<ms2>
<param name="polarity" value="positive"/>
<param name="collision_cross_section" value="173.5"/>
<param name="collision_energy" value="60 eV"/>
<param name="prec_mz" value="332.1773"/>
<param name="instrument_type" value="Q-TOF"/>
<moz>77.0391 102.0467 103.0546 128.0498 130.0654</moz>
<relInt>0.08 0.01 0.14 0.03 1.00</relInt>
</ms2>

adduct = [M+H]+
diagnostic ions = 77.0391 = phenyl
formula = C18H22FN3O2
groups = amide, tertiary amine, benzene ring, indole, morpholine, pyrrolidine
smiles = c12[nH]ccc1cccc2CN1CC(F)CC1C(=O)N1CCOCC1
